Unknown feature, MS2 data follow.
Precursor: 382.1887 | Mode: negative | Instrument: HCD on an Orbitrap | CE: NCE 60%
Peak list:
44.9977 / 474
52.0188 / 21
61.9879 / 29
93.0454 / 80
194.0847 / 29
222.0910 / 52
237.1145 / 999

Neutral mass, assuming [M+HCOO]-: 382.1887 - 44.9982 = 337.1905 Da.
Q: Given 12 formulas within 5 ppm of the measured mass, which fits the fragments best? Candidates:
C19H23N5O +0.7 ppm, 100%
C11H27N7O3S +2.6 ppm, 100%
C17H28N3O2P -4.2 ppm, 100%
C18H28ClN3O -4.7 ppm, 98%
Candidate C19H23N5O preferred (+0.7 ppm, RDBE 11); candidates such as C11H27N7O3S achieve the same coverage only with more heteroatom kinds.
Top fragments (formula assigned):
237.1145 C14H13N4-, loss of C6H11NO3
222.0910 C13H10N4-, loss of C7H14NO3
Fragment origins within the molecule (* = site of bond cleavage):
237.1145 *Cc1c(C)nc2nc(-c3ccccc3)nn2c1C
222.0910 *c1c(C)nc2nc(-c3ccccc3)nn2c1C
Top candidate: N-BUTYL-2-{5,7-DIMETHYL-2-PHENYL-[1,2,4]TRIAZOLO[1,5-A]PYRIMIDIN-6-YL}ACETAMIDE, C19H23N5O, SMILES CCCCNC(=O)Cc1c(C)nc2nc(-c3ccccc3)nn2c1C
